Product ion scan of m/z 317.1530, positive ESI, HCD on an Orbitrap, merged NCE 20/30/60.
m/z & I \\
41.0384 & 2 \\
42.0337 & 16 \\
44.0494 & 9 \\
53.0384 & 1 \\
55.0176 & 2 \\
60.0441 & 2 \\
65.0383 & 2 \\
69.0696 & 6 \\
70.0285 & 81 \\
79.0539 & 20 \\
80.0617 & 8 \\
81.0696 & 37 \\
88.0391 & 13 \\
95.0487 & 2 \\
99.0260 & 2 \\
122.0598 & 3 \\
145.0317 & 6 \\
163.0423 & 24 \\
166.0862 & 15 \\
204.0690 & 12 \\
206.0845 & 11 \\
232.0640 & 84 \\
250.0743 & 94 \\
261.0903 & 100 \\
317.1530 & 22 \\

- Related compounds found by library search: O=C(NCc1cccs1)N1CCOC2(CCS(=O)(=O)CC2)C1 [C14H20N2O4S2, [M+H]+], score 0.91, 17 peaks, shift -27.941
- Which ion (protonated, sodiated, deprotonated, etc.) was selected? [M+H]+
- How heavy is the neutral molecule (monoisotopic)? 316.1457
- Assigned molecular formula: C14H24N2O4S
- Peak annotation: 261.0903 C10H17N2O4S+; 232.0640 C9H14NO4S+; 163.0423 C6H11O3S+; 81.0696 C6H9+; 70.0285 C3H4NO+
- Structural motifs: sulfone, urea, morpholine, prenyl
- Predicted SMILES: CC(C)=CCNC(=O)N1CCOC2(CCS(=O)(=O)CC2)C1
